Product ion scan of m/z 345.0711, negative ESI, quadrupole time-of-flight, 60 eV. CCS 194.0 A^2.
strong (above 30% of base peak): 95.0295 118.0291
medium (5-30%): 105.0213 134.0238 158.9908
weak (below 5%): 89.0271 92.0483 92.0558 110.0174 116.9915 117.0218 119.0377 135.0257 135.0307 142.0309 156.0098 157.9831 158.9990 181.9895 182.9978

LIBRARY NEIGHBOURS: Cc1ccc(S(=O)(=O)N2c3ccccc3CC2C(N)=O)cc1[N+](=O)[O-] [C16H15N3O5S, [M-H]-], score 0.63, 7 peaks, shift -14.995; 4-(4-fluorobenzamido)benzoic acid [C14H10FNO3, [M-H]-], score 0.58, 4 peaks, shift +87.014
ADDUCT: [M-H]-
NEUTRAL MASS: 346.0787
FORMULA: C17H15FN2O3S
FRAGMENTS: 119.0377 C7H5NO-; 118.0291 C7H4NO-; 117.0218 C7H3NO-; 95.0295 C6H4F-
SMILES: N(C(=O)C(C)(C)C#N)c1ccc(S(=O)(=O)c2ccc(F)cc2)cc1
